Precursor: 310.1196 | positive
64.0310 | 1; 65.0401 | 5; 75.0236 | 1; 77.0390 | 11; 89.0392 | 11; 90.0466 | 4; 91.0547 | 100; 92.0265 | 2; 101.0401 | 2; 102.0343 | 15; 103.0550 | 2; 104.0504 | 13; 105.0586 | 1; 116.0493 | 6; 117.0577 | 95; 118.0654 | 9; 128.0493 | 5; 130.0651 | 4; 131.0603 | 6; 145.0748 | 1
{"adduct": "[M+H]+", "neutral_mass": "309.1113", "formula": "C17H15N3O3", "precursor_ion": "C17H16N3O3+", "fragments": "131.0603 C8H7N2+; 104.0504 C7H6N+; 102.0343 C7H4N+; 91.0547 C7H7+; 90.0466 C7H6+; 89.0392 C7H5+; 77.0390 C6H5+; 65.0401 C5H5+", "smiles": "NC(=O)c1ccccc1OCc1nc(Cc2ccccc2)no1", "name": "2-[(3-benzyl-1,2,4-oxadiazol-5-yl)methoxy]benzamide", "instrument": "Bruker timsTOF Pro 2", "collision_energy": "60 eV"}
